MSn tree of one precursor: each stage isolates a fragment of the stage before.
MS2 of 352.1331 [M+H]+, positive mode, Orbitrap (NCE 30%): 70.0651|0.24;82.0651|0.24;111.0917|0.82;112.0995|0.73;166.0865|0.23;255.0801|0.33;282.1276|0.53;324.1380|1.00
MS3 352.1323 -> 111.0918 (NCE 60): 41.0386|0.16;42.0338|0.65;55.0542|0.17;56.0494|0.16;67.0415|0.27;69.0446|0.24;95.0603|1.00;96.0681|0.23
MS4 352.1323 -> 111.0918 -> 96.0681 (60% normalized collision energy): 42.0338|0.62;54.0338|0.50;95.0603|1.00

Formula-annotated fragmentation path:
C16H22N3O4S+ -(C10H11NO4S)-> C6H11N2+ -(CH3)-> C5H8N2+
formula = C16H21N3O4S
smiles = CC(=O)Nc1cc(S(=O)(=O)N2CCN(C3CC3)C(=O)C2)ccc1C
